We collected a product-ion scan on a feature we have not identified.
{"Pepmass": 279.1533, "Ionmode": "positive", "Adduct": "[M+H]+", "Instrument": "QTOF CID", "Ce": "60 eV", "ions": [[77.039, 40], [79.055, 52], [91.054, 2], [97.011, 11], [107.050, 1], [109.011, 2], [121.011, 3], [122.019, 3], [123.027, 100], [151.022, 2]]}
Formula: C15H22N2OS
Smiles: CC(N)C1CCCN(C(=O)c2sccc2C2CC2)C1
Name: 1-[1-(3-cyclopropylthiophene-2-carbonyl)piperidin-3-yl]ethan-1-amine
